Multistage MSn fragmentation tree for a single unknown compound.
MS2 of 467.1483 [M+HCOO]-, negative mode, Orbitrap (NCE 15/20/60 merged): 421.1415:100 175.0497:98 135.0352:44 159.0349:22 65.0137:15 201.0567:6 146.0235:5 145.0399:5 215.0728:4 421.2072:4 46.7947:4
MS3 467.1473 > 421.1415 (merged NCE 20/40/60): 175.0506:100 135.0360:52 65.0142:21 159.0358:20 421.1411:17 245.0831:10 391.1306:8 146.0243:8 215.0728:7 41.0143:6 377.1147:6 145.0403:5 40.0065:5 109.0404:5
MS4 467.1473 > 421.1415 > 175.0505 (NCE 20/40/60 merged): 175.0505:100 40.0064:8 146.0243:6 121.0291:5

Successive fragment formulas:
C22H20FN6O5- -(CH2O2)-> C21H18FN6O3-
Elemental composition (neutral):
C21H19FN6O3
SMILES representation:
OCCNc1nc(NCc2ccc3c(c2)OCO3)nc2c1cnn2-c1ccc(F)cc1
